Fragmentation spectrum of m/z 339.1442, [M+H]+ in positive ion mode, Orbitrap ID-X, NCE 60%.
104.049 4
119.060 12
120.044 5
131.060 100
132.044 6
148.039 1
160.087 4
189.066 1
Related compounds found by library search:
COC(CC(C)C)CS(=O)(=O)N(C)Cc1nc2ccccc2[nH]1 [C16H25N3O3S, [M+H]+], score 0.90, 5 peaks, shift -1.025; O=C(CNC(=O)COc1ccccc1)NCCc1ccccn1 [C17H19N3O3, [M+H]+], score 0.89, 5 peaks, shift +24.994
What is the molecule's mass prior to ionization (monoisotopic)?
338.1379
Which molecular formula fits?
C18H18N4O3
Major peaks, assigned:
132.044 C8H6NO+; 131.060 C8H7N2+; 119.060 C7H7N2+
Top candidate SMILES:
COC(=O)c1ccccc1NC(=O)CNCn1cnc2ccccc21
